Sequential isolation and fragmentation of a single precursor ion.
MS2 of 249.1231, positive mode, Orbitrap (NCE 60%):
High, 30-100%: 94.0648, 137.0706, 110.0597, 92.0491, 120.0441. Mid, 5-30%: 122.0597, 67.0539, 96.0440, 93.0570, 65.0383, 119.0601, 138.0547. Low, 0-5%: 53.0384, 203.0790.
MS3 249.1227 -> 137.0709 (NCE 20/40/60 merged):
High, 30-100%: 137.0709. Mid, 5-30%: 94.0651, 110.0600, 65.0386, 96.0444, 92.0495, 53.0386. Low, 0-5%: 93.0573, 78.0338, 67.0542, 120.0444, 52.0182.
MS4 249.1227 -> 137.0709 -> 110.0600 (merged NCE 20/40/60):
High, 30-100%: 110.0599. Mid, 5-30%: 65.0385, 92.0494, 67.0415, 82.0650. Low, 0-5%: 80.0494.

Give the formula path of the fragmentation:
C13H17N2O3+ -(C6H8O2)-> C7H9N2O+ -(CHN)-> C6H8NO+
So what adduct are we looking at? [M+H]+. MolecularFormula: C13H16N2O3. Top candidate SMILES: Cc1ccc(C(=O)NC2CCC(C(=O)O)C2)cn1.
